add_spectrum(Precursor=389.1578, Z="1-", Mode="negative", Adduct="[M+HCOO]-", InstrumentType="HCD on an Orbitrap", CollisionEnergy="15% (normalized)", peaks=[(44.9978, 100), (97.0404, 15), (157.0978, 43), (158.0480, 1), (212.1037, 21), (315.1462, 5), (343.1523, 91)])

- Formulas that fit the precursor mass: C16H20N6O3 (-0.3 ppm), C13H29O8P (-1.2 ppm), C12H24F3N4O2P (+2.0 ppm), C11H20F4N6O2 (+3.5 ppm), C11H29ClN6S2 (+3.6 ppm); 30 CHNOPSFCl formulas within 5 ppm
- Molecular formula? C16H20N6O3
- Name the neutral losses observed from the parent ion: CH2O2 (formic acid from the adduct) to 343.1523
- Groups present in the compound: amide; methoxy; benzene ring; piperazine
- Proposed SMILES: C(=O)(Cn1nnnc1-c1ccccc1)N1CCN(C(=O)COC)CC1
